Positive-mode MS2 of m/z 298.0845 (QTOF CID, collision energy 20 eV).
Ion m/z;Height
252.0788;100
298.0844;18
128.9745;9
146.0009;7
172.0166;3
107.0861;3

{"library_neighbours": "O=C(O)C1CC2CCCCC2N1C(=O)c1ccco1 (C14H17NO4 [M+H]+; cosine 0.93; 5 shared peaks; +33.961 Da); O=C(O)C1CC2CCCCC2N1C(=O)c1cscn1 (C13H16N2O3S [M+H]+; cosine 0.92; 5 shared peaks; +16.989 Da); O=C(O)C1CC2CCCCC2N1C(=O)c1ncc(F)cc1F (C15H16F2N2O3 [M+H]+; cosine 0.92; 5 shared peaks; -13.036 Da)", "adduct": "[M+H]+", "candidate_formulas": "C14H16ClNO4 (+1.5 ppm), C10H17FNO6P (-1.8 ppm), C12H13ClFN5O (-6.9 ppm); 46 CHNOPSFCl formulas within 10 ppm", "formula": "C14H16ClNO4", "precursor_ion": "C14H17ClNO4+", "fragments": "252.0788 C13H15ClNO2+, 146.0009 C5H5ClNO2+, 128.9745 C5H2ClO2+", "neutral_losses": "CH2O2 (formic acid (or H2O + CO)) to 252.0788", "smiles": "O=C(O)C1CC2CCCCC2N1C(=O)c1ccc(Cl)o1"}
